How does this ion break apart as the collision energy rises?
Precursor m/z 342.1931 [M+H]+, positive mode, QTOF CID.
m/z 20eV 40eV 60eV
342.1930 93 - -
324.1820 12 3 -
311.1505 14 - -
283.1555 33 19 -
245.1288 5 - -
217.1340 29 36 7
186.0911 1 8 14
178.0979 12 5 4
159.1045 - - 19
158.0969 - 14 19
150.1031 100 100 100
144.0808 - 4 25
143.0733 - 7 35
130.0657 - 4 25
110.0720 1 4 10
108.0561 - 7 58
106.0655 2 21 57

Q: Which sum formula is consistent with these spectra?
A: C18H23N5O2
Q: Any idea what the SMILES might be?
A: c1nn(C)cc1N1CCCC(Nc2ccc(CC(=O)NC)cc2)C1=O
